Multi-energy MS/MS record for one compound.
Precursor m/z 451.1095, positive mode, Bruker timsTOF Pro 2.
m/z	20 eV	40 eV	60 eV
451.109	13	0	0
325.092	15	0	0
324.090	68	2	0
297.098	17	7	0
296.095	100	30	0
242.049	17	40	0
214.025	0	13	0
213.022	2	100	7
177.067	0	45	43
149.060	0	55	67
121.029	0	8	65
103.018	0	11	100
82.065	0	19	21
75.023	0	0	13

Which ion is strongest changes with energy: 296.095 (C14H18NO4S+) at the low end, 103.018 (C7H3O+) at the high end.
adduct	[M+H]+
fragments	324.090 C15H18NO5S+; 296.095 C14H18NO4S+; 242.049 C10H12NO4S+; 213.022 C9H9O4S+; 149.060 C9H9O2+; 121.029 C7H5O2+; 103.018 C7H3O+; 82.065 C5H8N+
formula	C21H23ClN2O5S
smiles	CCOC(=O)c1ccc(S(=O)(=O)N2CCC(C(=O)Nc3ccc(Cl)cc3)CC2)cc1
